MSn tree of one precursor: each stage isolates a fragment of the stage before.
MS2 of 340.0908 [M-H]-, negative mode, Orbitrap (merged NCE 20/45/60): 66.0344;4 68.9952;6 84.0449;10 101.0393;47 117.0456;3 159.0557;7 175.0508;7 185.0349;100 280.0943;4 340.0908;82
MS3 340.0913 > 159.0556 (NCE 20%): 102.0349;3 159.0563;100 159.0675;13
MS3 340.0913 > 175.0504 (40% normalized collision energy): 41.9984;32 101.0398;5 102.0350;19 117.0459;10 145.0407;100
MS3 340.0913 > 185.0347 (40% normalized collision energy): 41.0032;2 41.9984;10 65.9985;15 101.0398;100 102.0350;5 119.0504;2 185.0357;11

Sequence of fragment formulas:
C15H13F3N3O3- -(C6H6F3NO2)-> C9H7N2O-
C15H13F3N3O3- -(C5H8F3NO)-> C10H5N2O2-
FORMULA	C15H14F3N3O3
SMILES	O=C(Cc1n[nH]c(=O)c2ccccc12)N1CCOC(C(F)(F)F)C1
